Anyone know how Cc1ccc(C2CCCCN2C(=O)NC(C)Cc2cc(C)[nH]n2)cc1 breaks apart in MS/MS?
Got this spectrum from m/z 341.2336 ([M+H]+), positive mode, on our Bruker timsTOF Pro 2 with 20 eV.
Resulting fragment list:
| m/z | I(rel) | Annotation |
| :-: | :-: | :-: |
| 119.050 | 4 |  |
| 123.092 | 6 | C7H11N2+ |
| 140.119 | 14 | C7H14N3+ |
| 159.118 | 3 | C12H15+ |
| 166.098 | 22 | C8H12N3O+ |
| 176.144 | 100 | C12H18N+ |
| 202.124 | 8 | C13H16NO+ |
| 341.235 | 8 | C20H29N4O+ |
Collision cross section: 185.2
